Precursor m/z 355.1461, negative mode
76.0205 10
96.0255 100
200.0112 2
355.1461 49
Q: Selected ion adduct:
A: [M-H]-
Q: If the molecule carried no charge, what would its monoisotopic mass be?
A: 356.1536
Q: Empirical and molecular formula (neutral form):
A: C20H21FN2O3
Q: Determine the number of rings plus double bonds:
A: 11
Q: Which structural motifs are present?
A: amide; benzene ring; pyridine; aryl fluoride
Q: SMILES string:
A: O=C(NCC1(c2ccc3c(c2)OCCO3)CCCC1)c1ccncc1F
Q: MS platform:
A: Bruker timsTOF Pro 2
Q: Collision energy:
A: 20/40/60 eV combined
Q: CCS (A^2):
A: 190.4
